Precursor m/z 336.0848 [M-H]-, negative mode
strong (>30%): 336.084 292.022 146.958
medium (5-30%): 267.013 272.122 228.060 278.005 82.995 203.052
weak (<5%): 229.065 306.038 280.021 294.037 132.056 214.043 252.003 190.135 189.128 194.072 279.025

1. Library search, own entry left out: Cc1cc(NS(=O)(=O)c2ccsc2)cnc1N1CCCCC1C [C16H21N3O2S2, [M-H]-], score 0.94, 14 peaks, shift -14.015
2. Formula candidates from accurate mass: C7H12F5N7O3 (-0.3 ppm), C15H19N3O2S2 (+0.6 ppm), C11H20Cl2F3N3O (-4.4 ppm), C11H19ClF3NO5 (+5.0 ppm), C10H19F3NO6P (+5.5 ppm); 84 CHNOPSFCl formulas within 10 ppm
3. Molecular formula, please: C15H19N3O2S2
4. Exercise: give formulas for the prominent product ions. 292.022 C12H10N3O2S2-; 267.013 C10H9N3O2S2-; 146.958 C4H3O2S2-
5. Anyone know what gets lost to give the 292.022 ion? C3H8
6. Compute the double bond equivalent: 8
7. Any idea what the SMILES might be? S(=O)(=O)(Nc1cnc(N2CCCCC2)c(C)c1)c1ccsc1
8. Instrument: Bruker timsTOF Pro 2
9. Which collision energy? 40 eV
10. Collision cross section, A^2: 193.7
